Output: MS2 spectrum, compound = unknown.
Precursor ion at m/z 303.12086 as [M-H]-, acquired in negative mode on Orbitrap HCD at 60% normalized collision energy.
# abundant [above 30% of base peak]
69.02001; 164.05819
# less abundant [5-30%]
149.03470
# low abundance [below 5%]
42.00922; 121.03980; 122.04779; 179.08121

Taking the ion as [M-H]-, the neutral mass is 303.12086 + 1.0073 = 304.1281 Da.
Got 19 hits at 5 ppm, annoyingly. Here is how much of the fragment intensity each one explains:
C13H16N6O3 -0.8 ppm, 100%
C9H20F3N4O2P +1.8 ppm, 44%
C8H17ClN10O +2.0 ppm, 100%
C10H17FN6O4 -4.6 ppm, 100%
Tie-break: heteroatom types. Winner C13H16N6O3 (-0.8 ppm, RDBE 9); runner-up C8H17ClN10O needs more element kinds.
Formulas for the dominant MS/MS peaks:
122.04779 C4H4N5-, loss of C9H11NO3
69.02001 CHN4-, loss of C12H14N2O3
Observed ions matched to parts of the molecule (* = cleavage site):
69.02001 *n1cnnn1
Compound: COc1ccc(NC(C)=O)cc1NC(=O)CCn1cnnn1; Formula: C13H16N6O3
